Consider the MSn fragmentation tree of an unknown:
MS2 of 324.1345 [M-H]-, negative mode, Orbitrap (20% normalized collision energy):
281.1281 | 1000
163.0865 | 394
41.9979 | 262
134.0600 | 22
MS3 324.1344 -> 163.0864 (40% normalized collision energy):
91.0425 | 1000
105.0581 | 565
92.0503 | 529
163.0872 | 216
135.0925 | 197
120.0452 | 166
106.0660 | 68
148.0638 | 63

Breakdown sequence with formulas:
C18H18N3O3- -(C9H7NO2)-> C9H11N2O-
Q: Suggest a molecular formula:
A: C18H19N3O3
Q: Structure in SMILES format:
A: c1ccc2c(c1)OCC2NC(=O)Nc1cccc(C(=O)N(C)C)c1
